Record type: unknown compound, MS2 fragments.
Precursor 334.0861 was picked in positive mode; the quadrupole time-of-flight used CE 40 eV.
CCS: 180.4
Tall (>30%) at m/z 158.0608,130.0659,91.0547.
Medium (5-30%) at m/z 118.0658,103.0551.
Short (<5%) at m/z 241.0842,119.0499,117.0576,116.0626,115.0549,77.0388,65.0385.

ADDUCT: [M+H]+
FORMULA: C15H15N3O4S
SMILES: CCS(=O)(=O)Cc1noc(-c2cc(-c3ccc(C)cc3)no2)n1
